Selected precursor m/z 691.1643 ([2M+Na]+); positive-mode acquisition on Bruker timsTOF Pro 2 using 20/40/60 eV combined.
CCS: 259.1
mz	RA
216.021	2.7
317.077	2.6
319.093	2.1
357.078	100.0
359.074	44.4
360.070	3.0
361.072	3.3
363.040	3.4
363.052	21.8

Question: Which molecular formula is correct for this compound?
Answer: C17H16ClFN2O2
Question: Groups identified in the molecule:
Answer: amide, alcohol, benzene ring, pyridine, pyrrolidine, aryl chloride
Question: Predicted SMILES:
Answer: c1(-c2ccc(Cl)cc2)cncc(C(=O)N2CC(F)CC2CO)c1
